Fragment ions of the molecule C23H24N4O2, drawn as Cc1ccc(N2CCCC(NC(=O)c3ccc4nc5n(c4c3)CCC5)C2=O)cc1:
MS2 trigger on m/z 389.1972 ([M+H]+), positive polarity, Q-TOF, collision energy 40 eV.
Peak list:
mz,intensity,formula
160.1128,23,C11H14N+
185.0718,20,C11H9N2O+
202.0984,100,C11H12N3O+
389.1980,13,C23H25N4O2+
